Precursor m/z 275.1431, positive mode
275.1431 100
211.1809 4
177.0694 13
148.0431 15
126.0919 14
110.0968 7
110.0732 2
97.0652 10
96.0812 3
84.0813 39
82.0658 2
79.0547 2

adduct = [M+H]+
formula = C12H22N2O3S
smiles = O=S(=O)(N1CCCCC1)N1CCC2(CCOC2)C1
instrument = Bruker timsTOF Pro 2
collision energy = stepped 20/40/60 eV
ccs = 161.6
